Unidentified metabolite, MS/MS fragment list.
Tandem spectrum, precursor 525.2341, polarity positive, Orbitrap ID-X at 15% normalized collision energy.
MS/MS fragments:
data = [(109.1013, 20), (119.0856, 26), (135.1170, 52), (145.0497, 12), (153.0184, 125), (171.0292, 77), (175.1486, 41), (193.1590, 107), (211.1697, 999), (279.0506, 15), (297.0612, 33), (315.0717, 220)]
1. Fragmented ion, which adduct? [M+H]+
2. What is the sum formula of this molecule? C26H36O11
3. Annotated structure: C1(C)(C)CC(=O)C=C(C)C1CCC(C)OC1OC(COC(=O)c2cc(O)c(O)c(O)c2)C(O)C(O)C1O
